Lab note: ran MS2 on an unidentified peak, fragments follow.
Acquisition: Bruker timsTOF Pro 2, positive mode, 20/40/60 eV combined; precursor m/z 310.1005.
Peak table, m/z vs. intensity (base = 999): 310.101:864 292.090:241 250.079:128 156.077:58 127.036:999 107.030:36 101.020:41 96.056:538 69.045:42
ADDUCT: [M+H]+
FORMULA: C14H13F2N3O3
SMILES: COC(=O)Cn1ccc(NC(=O)Cc2ccc(F)cc2F)n1
